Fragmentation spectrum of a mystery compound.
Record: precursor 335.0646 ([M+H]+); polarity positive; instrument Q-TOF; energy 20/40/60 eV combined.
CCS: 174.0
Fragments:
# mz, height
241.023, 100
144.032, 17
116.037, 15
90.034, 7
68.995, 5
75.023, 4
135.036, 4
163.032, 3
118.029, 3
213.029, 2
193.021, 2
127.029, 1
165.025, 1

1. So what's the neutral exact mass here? 334.0565
2. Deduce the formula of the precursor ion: C16H10F3N2O3+
3. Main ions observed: 241.023 C10H4F3N2O2+, 144.032 C8H4N2O+, 116.037 C7H4N2+
4. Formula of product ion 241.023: C10H4F3N2O2+
5. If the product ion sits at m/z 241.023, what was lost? C6H6O
6. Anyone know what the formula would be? C16H9F3N2O3
7. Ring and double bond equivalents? 12
8. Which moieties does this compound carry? ester, benzene ring, trifluoromethyl
9. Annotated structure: O=C(Oc1ccccc1)c1ccc(-c2noc(C(F)(F)F)n2)cc1
